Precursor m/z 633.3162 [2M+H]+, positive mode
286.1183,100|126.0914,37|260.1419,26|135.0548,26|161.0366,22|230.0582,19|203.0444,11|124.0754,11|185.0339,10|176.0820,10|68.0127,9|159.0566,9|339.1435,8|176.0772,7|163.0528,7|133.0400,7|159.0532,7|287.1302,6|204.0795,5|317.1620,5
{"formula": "C16H20N4O3", "smiles": "CCC(C)c1cc(C(=O)Nc2cccc(NC(=O)NC)c2)on1", "instrument": "Bruker timsTOF Pro 2", "collision_energy": "60 eV", "ccs": "256.3"}
